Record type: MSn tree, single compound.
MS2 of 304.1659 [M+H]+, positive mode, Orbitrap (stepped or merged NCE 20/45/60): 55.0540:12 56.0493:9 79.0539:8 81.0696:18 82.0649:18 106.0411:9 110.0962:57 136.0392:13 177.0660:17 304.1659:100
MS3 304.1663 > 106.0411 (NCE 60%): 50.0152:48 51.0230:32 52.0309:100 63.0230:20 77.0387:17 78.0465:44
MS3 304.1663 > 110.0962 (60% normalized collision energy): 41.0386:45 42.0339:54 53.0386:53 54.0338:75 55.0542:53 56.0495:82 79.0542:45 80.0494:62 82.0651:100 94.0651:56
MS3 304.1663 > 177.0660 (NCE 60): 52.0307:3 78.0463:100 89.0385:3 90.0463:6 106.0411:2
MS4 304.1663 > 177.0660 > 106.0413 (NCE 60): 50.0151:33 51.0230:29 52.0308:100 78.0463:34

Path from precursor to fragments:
C16H22N3O3+ -(C9H16N3O2)-> C7H6O+
C16H22N3O3+ -(C9H10N2O3)-> C7H12N+
C16H22N3O3+ -(C7H13NO)-> C9H9N2O2+ -(C2H3N2O)-> C7H6O+
formula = C16H21N3O3
smiles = CN(C(=O)Cc1ccc([N+](=O)[O-])cc1)C1CN2CCC1CC2
